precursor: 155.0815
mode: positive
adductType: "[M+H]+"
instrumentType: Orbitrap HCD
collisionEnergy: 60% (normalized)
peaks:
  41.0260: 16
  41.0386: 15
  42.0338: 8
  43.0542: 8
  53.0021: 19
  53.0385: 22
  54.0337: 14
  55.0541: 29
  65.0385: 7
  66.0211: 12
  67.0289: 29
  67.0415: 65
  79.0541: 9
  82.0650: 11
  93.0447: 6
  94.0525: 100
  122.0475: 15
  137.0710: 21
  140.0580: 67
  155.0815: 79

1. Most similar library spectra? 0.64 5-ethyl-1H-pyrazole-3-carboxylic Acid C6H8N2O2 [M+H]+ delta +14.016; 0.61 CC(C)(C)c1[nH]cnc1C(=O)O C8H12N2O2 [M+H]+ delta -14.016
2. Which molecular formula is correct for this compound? C7H10N2O2
3. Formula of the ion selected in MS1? C7H11N2O2+
4. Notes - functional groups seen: carboxylic acid, pyrazole
5. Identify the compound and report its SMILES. n1[nH]c(C(C)C)cc1C(=O)O
